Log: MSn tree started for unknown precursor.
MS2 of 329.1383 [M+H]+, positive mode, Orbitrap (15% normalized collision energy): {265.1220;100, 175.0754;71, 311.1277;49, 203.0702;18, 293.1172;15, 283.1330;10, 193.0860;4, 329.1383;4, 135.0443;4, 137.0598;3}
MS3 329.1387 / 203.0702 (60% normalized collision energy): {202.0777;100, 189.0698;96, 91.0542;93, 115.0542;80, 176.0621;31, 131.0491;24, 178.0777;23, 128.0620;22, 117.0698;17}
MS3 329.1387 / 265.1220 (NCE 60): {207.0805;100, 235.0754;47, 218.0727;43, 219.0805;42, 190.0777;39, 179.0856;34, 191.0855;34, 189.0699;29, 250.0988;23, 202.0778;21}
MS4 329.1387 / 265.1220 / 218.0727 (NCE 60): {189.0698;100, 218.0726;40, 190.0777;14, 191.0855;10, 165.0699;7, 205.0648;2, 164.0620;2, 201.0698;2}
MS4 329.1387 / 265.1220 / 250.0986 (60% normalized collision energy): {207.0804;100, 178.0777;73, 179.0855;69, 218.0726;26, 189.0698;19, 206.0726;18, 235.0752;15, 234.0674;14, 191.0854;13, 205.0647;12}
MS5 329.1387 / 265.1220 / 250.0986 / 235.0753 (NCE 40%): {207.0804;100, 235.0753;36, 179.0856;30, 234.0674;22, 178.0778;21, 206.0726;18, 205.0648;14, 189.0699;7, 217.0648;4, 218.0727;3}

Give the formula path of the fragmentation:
C19H21O5+, minus C7H10O2 gives C12H11O3+
C19H21O5+, minus CH4O3 gives C18H17O2+, minus C2H7O gives C16H10O+
C19H21O5+, minus CH4O3 gives C18H17O2+, minus CH3 gives C17H14O2+, minus CH3 gives C16H11O2+
Which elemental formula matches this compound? C19H20O5
Ontology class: Phenylpropanoids and polyketides > Stilbenes
Enter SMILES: COc1ccccc1C(=O)C(CCC(=O)O)c1ccccc1OC
Annotated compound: 4,5-bis(2-methoxyphenyl)-5-oxopentanoic acid
